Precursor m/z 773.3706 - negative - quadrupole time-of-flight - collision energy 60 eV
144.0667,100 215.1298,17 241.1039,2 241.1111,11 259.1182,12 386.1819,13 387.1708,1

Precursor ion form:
[2M-H]-
Uncharged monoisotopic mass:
387.1907
Best-fit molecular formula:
C19H25N5O4
Which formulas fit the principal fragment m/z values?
215.1298 C12H15N4-, 144.0667 C6H10NO3-
State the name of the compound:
2-(4-{2-[1-(4,6-dimethylpyrimidin-2-yl)-3,5-dimethyl-1H-pyrazol-4-yl]acetyl}morpholin-2-yl)acetic acid
Structure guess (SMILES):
N1(C(=O)Cc2c(C)nn(-c3nc(C)cc(C)n3)c2C)CCOC(CC(=O)O)C1
